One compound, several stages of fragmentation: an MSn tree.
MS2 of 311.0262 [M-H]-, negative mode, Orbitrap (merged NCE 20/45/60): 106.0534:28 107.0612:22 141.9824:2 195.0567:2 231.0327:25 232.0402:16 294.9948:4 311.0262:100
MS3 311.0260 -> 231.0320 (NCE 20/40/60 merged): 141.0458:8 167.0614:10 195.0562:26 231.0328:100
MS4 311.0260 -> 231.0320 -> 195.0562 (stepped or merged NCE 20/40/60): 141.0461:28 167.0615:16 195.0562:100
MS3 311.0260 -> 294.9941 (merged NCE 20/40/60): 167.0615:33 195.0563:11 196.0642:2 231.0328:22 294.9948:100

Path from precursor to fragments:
C13H12ClN2O3S- -(CH4)-> C12H8ClN2O3S-
- MolecularFormula: C13H13ClN2O3S
- Can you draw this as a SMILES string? COc1ccc(Cl)cc1S(=O)(=O)Nc1ccnc(C)c1
